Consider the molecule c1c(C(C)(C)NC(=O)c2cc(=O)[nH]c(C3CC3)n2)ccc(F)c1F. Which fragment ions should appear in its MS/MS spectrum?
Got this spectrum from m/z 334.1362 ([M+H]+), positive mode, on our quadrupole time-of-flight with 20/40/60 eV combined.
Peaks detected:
180.0773 <55>
163.0497 <5>
155.0673 <100>
135.0537 <7>
127.0358 <83>
68.0498 <8>
